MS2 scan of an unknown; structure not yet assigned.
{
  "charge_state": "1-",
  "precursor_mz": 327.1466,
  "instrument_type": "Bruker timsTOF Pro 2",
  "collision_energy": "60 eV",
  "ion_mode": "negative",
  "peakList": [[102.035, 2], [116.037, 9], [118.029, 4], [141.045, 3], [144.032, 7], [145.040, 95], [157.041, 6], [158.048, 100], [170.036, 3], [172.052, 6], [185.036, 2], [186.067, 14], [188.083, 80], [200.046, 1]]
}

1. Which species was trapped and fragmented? [M-H]-
2. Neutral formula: C17H20N4O3
3. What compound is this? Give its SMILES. CCN1CC(C(=O)N(C)Cc2nc3ccccc3c(=O)[nH]2)CC1=O
